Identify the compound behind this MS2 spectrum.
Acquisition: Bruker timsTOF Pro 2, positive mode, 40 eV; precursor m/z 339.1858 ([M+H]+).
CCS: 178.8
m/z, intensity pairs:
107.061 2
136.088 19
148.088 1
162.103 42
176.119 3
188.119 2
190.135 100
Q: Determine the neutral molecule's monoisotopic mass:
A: 338.1776
Q: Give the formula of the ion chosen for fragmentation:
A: C16H27N4O2S+
Q: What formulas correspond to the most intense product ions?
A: 190.135 C11H16N3+; 162.103 C9H12N3+; 136.088 C7H10N3+
Q: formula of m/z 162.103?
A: C9H12N3+
Q: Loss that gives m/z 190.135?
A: C5H11NO2S
Q: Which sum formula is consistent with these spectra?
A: C16H26N4O2S
Q: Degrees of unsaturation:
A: 6
Q: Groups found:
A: aniline nitrogen, sulfonamide, piperidine, pyrimidine
Q: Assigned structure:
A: c1(C)cc(C)nc(N2CCCC(S(=O)(=O)NC3CCCC3)C2)n1
